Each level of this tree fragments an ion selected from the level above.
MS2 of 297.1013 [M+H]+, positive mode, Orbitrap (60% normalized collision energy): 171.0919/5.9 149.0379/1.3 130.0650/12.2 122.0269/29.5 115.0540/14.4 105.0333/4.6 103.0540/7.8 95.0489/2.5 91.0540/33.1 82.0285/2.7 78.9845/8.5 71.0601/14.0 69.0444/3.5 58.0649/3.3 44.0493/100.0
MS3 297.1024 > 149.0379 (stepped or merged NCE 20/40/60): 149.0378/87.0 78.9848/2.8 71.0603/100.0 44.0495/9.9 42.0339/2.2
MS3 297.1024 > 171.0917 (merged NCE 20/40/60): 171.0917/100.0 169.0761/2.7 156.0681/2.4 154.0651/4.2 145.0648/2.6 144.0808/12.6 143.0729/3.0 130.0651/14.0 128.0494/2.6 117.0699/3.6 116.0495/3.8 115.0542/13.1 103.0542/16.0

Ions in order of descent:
C12H17N4O3S+ -(CH6N2O3S)-> C11H11N2+
1. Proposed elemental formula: C12H16N4O3S
2. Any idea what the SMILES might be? CS(=O)(=O)NCCn1cc(C(O)c2ccccc2)nn1
